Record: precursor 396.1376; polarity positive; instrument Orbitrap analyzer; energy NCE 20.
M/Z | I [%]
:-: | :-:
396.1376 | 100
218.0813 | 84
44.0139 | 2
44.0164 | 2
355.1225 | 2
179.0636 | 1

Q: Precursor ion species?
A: [M+H]+
Q: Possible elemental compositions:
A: C21H21N3O3S (-0.1 ppm), C12H25Cl2F2N5O3 (+0.2 ppm), C13H17N9O6 (+0.4 ppm), C12H21F4N3O7 (-3.1 ppm), C18H19F6NO2 (-4.2 ppm); 69 CHNOPSFCl formulas within 5 ppm
Q: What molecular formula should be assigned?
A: C21H21N3O3S
Q: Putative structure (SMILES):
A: COc1cccc2cc(C(=O)NCCn3nc(C)c(-c4ccsc4)c3C)oc12
